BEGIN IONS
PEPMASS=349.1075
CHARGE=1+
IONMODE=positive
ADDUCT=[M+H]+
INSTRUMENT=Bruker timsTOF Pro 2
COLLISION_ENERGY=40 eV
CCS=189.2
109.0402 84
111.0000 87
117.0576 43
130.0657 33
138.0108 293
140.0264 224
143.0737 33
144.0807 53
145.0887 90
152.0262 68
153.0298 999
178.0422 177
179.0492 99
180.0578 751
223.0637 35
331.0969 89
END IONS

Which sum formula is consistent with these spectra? C16H17ClN4O3. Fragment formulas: 180.0578 C10H11ClN+, 178.0422 C10H9ClN+, 153.0298 C6H5N2O3+, 140.0264 C7H7ClN+, 138.0108 C7H5ClN+. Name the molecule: 5-{[1-(3-chlorophenyl)pyrrolidin-3-yl]carbamoyl}-1-methyl-1H-pyrazole-3-carboxylic acid. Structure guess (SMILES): C(=O)(NC1CCN(c2cccc(Cl)c2)C1)c1cc(C(=O)O)nn1C.
